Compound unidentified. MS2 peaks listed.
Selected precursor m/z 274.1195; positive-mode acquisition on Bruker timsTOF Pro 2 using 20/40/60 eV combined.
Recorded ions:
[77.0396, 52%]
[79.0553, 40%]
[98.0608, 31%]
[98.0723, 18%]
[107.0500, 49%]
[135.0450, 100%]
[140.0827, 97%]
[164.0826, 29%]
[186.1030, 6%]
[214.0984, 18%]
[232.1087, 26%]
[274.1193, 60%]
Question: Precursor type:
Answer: [M+H]+
Question: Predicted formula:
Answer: C14H15N3O3
Question: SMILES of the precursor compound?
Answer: CN1CC(c2noc(C3CC3c3ccco3)n2)CC1=O
